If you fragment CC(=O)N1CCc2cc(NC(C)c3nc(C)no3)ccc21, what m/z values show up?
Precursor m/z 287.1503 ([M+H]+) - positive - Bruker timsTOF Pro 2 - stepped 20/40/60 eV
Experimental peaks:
117.058 6
118.066 19
119.073 27
133.078 35
134.085 36
144.081 7
159.092 7
160.100 6
161.108 12
176.095 29
201.103 5
203.119 100
